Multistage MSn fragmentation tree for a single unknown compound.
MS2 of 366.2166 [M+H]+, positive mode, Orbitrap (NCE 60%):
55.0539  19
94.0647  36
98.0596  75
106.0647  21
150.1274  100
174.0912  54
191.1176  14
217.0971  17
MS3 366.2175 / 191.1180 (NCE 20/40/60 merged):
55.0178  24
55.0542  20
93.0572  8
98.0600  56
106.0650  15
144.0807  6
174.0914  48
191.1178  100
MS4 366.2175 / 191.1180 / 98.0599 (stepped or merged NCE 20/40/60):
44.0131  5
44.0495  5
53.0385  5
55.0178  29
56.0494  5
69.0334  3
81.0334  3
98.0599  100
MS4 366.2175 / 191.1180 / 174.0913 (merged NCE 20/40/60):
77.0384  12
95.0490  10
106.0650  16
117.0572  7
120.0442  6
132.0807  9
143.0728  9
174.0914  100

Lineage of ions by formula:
C22H28N3O2+, minus C11H13NO gives C11H15N2O+, minus C6H7N gives C5H8NO+
C22H28N3O2+, minus C11H13NO gives C11H15N2O+, minus H3N gives C11H12NO+
Formula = C22H27N3O2
Smiles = CC(C)(C)c1ccc(NC(=O)NCC2CC(=O)N(c3ccccc3)C2)cc1
